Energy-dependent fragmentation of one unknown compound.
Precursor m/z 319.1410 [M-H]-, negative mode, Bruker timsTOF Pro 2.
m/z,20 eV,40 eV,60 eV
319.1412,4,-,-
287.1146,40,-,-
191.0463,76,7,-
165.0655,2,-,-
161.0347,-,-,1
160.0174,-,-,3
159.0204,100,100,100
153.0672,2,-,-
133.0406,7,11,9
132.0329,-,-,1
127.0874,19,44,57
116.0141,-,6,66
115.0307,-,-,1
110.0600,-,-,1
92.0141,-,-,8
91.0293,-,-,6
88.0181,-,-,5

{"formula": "C15H20N4O4", "smiles": "COC(=O)Cc1cccc(NC(=O)N2CCCC(C(N)=O)C2)n1", "name": "methyl 2-{6-[(3-carbamoylpiperidine-1-carbonyl)amino]pyridin-2-yl}acetate"}
